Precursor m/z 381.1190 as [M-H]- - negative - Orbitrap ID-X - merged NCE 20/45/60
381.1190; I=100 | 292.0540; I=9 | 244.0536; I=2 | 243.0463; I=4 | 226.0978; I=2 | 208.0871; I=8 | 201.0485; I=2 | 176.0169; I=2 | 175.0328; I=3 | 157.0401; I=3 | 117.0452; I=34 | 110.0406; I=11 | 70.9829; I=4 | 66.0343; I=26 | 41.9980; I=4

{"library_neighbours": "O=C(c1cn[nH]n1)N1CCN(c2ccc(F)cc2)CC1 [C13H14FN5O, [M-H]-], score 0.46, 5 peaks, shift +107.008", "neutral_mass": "382.1264", "candidate_formulas": "C20H19FN4OS (-0.2 ppm), C16H24F2O6S (+0.3 ppm), C12H23N4O8P (+2.4 ppm); 68 CHNOPSFCl formulas within 5 ppm", "formula": "C20H19FN4OS", "fragments": "243.0463 C12H9N3OS-, 110.0406 C6H5FN-, 66.0343 C4H4N-, 41.9980 CNO-", "rdbe": "13", "smiles": "O=C(c1csc(Nc2ccccc2)n1)N1CCN(c2ccccc2F)CC1"}
